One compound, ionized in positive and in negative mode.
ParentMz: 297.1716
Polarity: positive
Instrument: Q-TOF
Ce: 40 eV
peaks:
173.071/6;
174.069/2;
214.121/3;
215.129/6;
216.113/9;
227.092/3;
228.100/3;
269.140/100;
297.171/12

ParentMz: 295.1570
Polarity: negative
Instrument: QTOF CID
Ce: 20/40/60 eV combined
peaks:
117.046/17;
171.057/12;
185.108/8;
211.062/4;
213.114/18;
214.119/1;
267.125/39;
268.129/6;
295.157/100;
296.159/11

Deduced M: 296.1643 from 297.1716 as [M+H]+, 296.1643 from 295.1570 as [M-H]-.
1. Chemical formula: C17H20N4O
2. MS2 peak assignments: from the [M-H]- precursor, 267.125 C15H15N4O-, 213.114 C12H13N4-, 211.062 C11H7N4O-
3. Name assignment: N-(4-{5H,6H,7H,8H-[1,2,4]triazolo[4,3-a]pyridin-3-yl}phenyl)cyclobutanecarboxamide
4. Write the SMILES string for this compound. O=C(Nc1ccc(-c2nnc3n2CCCC3)cc1)C1CCC1
